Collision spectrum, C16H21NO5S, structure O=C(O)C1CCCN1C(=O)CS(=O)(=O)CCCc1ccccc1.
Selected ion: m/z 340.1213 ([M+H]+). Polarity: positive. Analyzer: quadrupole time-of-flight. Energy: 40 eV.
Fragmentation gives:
# Strong [above 30% of base peak]
70.066 [C4H8N+]; 91.055 [C7H7+]
# Medium [5-30%]
183.048 [C9H11O2S+]; 117.071 [C9H9+]; 141.011; 116.071 [C5H10NO2+]; 125.987; 119.086 [C9H11+]
# Weak [below 5%]
111.068 [C6H9NO+]; 112.077 [C6H10NO+]; 77.040 [C6H5+]
CCS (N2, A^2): 172.7
